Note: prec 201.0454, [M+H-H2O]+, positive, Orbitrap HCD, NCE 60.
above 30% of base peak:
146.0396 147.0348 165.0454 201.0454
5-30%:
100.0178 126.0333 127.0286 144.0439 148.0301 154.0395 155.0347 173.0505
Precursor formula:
C11H6FN2O+
Assign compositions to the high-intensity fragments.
173.0505 C10H6FN2+
Molecular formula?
C11H7FN2O2
2D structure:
O=C(O)c1c(F)cccc1-c1ncccn1
